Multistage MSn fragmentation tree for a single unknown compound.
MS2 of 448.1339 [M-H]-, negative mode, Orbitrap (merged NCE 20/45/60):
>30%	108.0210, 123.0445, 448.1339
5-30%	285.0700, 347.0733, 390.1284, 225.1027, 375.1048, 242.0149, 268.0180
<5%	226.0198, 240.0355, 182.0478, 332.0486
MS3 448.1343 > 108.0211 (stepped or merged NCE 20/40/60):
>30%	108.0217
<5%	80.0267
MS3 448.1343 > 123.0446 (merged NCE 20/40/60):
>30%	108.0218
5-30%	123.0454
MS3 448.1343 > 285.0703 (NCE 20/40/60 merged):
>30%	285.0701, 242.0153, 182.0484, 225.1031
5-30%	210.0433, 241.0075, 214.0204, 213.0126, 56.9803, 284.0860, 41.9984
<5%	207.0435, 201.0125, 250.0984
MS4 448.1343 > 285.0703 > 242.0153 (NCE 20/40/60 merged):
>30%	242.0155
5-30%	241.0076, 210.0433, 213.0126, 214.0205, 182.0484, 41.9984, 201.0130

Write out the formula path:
C24H22N3O4S- -(C17H15N3O2S)-> C7H7O2-
C24H22N3O4S- -(C9H9NO2)-> C15H13N2O2S- -(C3H7)-> C12H6N2O2S-
1. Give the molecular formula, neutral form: C24H23N3O4S
2. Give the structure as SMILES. COc1ccccc1OCC(=O)Nc1ccc2c(c1)Sc1ncccc1C(=O)N2C(C)C
